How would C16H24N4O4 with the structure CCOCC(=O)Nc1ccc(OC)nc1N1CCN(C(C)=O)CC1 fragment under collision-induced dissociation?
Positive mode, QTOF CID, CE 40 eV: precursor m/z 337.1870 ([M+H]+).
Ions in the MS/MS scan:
mz_array <- c(112.0761, 150.0668, 152.0828, 162.0670, 163.0747, 166.0983, 176.0815, 177.0899, 178.0986, 188.0821, 190.0987, 191.0689, 206.0935, 218.1163, 231.1252, 234.1231, 237.1119, 252.1348, 260.1278, 295.1785)
intensity_array <- c(42, 40, 26, 39, 69, 26, 48, 24, 100, 51, 37, 23, 21, 49, 79, 19, 47, 92, 62, 31)
annotation <- c("C6H10NO+", "C7H8N3O+", "C7H10N3O+", "C8H8N3O+", NA, "C8H12N3O+", "C9H10N3O+", NA, "C9H12N3O+", "C10H10N3O+", "C10H12N3O+", NA, "C10H12N3O2+", NA, "C12H15N4O+", NA, NA, "C12H18N3O3+", NA, "C14H23N4O3+")
CCS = 181.8
